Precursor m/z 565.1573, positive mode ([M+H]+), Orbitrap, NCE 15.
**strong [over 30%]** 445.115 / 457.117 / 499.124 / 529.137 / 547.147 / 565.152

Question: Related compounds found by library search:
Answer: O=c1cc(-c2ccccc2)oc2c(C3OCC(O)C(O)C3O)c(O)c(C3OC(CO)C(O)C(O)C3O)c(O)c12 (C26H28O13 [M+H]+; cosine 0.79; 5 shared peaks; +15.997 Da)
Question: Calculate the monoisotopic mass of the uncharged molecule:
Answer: 564.1479
Question: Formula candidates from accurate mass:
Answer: C21H25FN10O4S2 (+2.6 ppm), C17H31ClF2N8O5S2 (-2.7 ppm), C25H27Cl2F5N4O (+3.2 ppm), C26H28O14 (+3.8 ppm); 373 CHNOPSFCl formulas within 5 ppm
Question: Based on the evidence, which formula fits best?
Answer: C26H28O14
Question: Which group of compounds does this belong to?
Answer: Flavonoids / Flavonoid glycosides
Question: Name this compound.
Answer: Schaftoside
Question: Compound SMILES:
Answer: O=c1cc(-c2ccc(O)cc2)oc2c(C3OCC(O)C(O)C3O)c(O)c(C3OC(CO)C(O)C(O)C3O)c(O)c12
Question: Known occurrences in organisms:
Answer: Passiflora incarnata, Vitex polygama, among others
